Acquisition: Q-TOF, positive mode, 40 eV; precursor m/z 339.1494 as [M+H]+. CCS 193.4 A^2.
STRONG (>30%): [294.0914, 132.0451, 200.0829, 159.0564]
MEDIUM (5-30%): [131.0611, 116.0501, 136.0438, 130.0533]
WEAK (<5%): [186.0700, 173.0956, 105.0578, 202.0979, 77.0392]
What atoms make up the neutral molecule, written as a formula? C15H22N4O3S. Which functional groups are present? tertiary amine, sulfonamide, benzene ring. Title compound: N-[1-(3-{4-[(dimethylamino)methyl]phenyl}-1,2,4-oxadiazol-5-yl)ethyl]ethane-1-sulfonamide. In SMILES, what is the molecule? c1(C(C)NS(=O)(=O)CC)nc(-c2ccc(CN(C)C)cc2)no1.
